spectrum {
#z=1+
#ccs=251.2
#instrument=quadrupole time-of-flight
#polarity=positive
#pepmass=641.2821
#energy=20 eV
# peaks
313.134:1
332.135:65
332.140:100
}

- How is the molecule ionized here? [2M+Na]+
- Deduce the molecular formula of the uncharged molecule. C18H19N3O2
- Best-matching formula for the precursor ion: C36H38N6NaO4+
